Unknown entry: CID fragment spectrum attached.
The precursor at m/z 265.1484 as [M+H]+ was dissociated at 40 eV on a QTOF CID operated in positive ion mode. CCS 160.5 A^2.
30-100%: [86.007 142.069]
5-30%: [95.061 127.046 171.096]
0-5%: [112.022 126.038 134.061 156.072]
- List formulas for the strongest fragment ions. 171.096 C8H15N2S+; 142.069 C7H12NS+; 127.046 C6H9NS+; 95.061 C5H7N2+; 86.007 C3H4NS+
- Assign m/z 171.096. C8H15N2S+
- Fragment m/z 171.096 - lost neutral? C5H6N2
- Based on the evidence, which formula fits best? C13H20N4S
- Resolved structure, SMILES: C(C)(NCc1cnc(C(C)(C)C)s1)c1cn[nH]c1
